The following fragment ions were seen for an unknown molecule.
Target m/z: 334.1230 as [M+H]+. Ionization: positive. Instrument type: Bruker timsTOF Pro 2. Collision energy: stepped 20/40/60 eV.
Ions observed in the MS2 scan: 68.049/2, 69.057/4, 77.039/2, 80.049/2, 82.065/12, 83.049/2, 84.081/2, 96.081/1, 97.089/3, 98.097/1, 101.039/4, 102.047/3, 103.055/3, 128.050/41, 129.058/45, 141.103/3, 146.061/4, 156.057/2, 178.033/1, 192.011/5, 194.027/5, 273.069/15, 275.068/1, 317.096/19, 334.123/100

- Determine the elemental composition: C16H19N3O3S
- Detected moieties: amide, sulfonamide, benzene ring, pyridine, piperidine
- Deduced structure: NC(=O)CC1CCN(S(=O)(=O)c2cccc3ccncc23)CC1
- What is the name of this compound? 2-[1-(isoquinoline-8-sulfonyl)piperidin-4-yl]acetamide
